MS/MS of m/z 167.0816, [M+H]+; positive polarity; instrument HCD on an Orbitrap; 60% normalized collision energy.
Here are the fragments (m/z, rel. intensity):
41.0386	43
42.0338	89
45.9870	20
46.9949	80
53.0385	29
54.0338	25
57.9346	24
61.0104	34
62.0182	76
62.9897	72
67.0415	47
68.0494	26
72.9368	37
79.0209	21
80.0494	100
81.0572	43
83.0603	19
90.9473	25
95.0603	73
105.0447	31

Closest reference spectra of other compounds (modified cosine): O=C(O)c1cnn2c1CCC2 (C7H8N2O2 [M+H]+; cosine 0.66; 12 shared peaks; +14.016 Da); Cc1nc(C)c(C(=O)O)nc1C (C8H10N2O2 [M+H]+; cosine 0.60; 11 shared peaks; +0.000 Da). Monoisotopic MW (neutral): 166.0742. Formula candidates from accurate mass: C8H10N2O2 (+0.6 ppm). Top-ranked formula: C8H10N2O2. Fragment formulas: 105.0447 C6H5N2+, 95.0603 C5H7N2+, 83.0603 C4H7N2+, 41.0386 C3H5+. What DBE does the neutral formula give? 5. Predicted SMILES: Cn1ncc(C2CC2)c1C(=O)O.
